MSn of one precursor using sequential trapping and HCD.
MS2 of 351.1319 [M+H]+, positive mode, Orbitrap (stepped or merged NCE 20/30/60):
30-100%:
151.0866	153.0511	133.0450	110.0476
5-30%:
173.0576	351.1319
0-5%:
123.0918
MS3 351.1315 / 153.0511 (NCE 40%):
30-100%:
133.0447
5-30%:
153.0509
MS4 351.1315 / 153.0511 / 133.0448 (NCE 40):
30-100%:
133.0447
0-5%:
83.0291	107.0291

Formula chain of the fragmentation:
C18H18F3N2O2+, minus C9H11FN2O2 gives C9H7F2+, minus FH gives C9H6F+
{"formula": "C18H17F3N2O2", "smiles": "CC1CN(C(=O)C(C)c2ccccc2C(F)(F)F)c2cccnc2O1"}
